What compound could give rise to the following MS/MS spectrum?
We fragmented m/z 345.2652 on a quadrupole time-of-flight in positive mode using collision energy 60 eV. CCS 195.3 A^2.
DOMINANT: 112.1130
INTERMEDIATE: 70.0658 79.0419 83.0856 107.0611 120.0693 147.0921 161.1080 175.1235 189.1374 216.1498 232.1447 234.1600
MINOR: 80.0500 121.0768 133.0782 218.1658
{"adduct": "[M+H]+", "formula": "C20H32N4O", "name": "2-(3,3-dimethylpyrrolidin-1-yl)-N-{2-[1-(pyridin-4-yl)piperidin-4-yl]ethyl}acetamide", "smiles": "CC1(C)CCN(CC(=O)NCCC2CCN(c3ccncc3)CC2)C1"}
